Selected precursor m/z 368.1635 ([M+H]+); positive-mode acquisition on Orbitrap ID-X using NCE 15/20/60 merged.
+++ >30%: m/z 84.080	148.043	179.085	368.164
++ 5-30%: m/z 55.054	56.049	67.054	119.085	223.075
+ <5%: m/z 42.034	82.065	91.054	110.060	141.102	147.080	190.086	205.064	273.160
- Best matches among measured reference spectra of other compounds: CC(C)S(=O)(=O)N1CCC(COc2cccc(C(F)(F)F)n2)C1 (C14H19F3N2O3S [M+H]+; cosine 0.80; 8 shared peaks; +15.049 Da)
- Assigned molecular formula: C17H25N3O4S
- State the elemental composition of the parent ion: C17H26N3O4S+
- Are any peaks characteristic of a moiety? 84.080 = tetrahydropyridinium (piperidine type)
- What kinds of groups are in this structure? sulfonamide; urea; benzene ring; piperidine
- Deduced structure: CNS(=O)(=O)C1CCN(C(=O)NC2COc3c(C)cccc3C2)CC1
